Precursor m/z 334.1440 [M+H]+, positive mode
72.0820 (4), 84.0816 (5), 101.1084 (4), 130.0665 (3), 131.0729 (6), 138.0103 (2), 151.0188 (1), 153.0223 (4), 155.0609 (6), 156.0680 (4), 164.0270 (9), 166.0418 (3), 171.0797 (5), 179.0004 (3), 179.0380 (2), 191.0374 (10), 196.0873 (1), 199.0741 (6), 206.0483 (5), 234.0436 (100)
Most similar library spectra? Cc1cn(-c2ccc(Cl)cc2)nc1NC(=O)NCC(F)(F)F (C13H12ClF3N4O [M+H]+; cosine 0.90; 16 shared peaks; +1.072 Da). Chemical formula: C16H20ClN5O. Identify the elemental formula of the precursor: C16H21ClN5O+. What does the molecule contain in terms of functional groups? tertiary amine, urea, benzene ring, pyrazole, aryl chloride. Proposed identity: N-[1-(4-chlorophenyl)-4-methyl-1H-pyrazol-3-yl]-3-(dimethylamino)azetidine-1-carboxamide. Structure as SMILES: Cc1cn(-c2ccc(Cl)cc2)nc1NC(=O)N1CC(N(C)C)C1. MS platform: Bruker timsTOF Pro 2. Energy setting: 40 eV. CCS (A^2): 186.1.
